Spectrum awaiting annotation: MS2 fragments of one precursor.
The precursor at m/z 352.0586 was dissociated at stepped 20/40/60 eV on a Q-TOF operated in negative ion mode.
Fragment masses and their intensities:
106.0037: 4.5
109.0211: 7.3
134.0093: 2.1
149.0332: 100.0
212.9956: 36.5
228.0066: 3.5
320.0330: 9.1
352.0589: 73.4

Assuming [M-H]-, subtracting the adduct gives 352.0586 + 1.0073 = 353.0659 Da for the neutral.
Filtering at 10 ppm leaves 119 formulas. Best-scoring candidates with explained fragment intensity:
C14H12FN3O7 -0.1 ppm, 100%
C10H8F5N7O2 -0.2 ppm, 100%
C12H14F3N3O4S +0.5 ppm, 100%
Equal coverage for C12H14F3N3O4S and C14H12FN3O7 in the MS/MS; the formula we report is C12H14F3N3O4S (+0.5 ppm, RDBE 6).
What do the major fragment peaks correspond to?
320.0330 C11H9F3N3O3S-, loss of methanol (CH4O)
228.0066 C5H5F3N3O2S-, loss of C7H8O2
212.9956 C5H4F3N2O2S-, loss of C7H9NO2
149.0332 C5H4F3N2-, loss of C7H9NO4S
109.0211 C5H2FN2-, loss of C7H11F2NO4S
Fragment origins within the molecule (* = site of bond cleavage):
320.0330 *CC(NS(=O)(=O)c1cn(C)nc1C(F)(F)F)c1ccco1
228.0066 *NS(=O)(=O)c1cn(C)nc1C(F)(F)F
212.9956 *S(=O)(=O)c1cn(C)nc1C(F)(F)F
149.0332 *c1cn(C)nc1C(F)(F)F
Top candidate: N-[1-(furan-2-yl)-2-methoxyethyl]-1-methyl-3-(trifluoromethyl)-1H-pyrazole-4-sulfonamide, C12H14F3N3O4S, SMILES COCC(NS(=O)(=O)c1cn(C)nc1C(F)(F)F)c1ccco1
